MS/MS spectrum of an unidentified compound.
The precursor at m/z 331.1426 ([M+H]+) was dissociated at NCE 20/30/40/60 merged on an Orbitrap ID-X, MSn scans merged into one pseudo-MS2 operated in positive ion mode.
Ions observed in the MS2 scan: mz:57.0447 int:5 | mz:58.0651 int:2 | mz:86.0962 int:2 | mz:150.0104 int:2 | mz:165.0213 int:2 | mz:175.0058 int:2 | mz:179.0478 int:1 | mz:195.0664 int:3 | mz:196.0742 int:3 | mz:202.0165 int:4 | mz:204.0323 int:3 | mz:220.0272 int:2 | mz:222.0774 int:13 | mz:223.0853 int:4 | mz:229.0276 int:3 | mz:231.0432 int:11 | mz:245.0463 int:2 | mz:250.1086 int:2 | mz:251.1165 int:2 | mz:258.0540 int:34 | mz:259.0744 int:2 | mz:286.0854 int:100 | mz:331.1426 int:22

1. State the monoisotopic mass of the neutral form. 330.1360
2. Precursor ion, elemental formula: C16H20ClN6+
3. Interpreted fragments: 286.0854 C14H13ClN5+, 258.0540 C12H9ClN5+, 222.0774 C12H8N5+
4. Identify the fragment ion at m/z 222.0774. C12H8N5+
5. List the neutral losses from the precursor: C2H7N (dimethylamine or ethylamine) to 286.0854
6. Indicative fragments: 58.0651 = dimethyliminium
7. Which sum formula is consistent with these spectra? C16H19ClN6
8. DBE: 10
9. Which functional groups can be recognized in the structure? tertiary amine; benzene ring; pyrazole; pyrimidine; aryl chloride
10. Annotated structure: CN(C)CCCNc1ncnc2c1cnn2-c1ccc(Cl)cc1
